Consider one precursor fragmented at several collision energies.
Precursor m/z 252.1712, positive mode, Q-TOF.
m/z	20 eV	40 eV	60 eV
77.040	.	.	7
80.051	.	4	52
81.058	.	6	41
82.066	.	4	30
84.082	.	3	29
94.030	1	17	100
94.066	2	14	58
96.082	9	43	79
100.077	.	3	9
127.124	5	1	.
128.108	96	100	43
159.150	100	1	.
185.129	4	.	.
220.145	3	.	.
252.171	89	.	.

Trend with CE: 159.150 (C8H19N2O+) dominant early, 94.030 (C5H4NO+) dominant late.
ADDUCT: [M+H]+
FORMULA: C13H21N3O2
SMILES: COC1CC(CN(C)C(=O)c2ccc[nH]2)N(C)C1
